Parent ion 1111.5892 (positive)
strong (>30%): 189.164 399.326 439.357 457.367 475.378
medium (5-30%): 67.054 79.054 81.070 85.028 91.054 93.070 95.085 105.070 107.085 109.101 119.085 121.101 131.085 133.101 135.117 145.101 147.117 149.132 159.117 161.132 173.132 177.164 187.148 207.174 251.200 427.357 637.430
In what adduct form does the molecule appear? [M+H]+
What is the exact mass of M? 1110.5822
Neutral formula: C53H90O24
Precursor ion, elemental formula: C53H91O24+
Molecule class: Lipids and lipid-like molecules / Prenol lipids
State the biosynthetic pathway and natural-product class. Terpenoids; Triterpenoids
Structure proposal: CC(COC1OC(CO)C(O)C(O)C1O)C1CCC2(CCC3(C)C(CCC4C5(C)CCC(OC6OC(CO)C(O)C(O)C6OC6OCC(O)C(O)C6O)C(C)(COC6OC(CO)C(O)C(O)C6O)C5CCC43C)C2O)CO1
Substance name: Hosenkoside M
Reported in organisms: Impatiens balsamina
Instrument: Orbitrap ID-X, MSn scans merged into one pseudo-MS2
CE: NCE 15/20/40/60 merged
